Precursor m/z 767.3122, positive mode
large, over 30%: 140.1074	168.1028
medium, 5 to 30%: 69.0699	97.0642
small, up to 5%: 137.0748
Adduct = [2M+H]+
Formula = C17H25N3O5S
Smiles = COc1cc(NC(=O)C(C)NC(=O)C2CCCC2)ccc1NS(C)(=O)=O
Instrument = Bruker timsTOF Pro 2
Collision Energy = 60 eV
Ccs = 272.7
